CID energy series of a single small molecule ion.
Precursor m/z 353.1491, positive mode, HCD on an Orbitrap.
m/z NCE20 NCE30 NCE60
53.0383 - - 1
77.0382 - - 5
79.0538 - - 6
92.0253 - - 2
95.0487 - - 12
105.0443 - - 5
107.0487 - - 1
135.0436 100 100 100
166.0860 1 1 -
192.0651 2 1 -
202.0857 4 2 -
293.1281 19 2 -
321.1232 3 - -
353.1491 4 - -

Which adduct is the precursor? [M+H]+
Assign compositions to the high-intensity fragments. 293.1281 C18H17N2O2+, 135.0436 C8H7O2+, 95.0487 C6H7O+
Neutral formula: C20H20N2O4
Structure, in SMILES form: COC(=O)C(Cc1c[nH]c2ccccc12)NC(=O)c1ccccc1OC
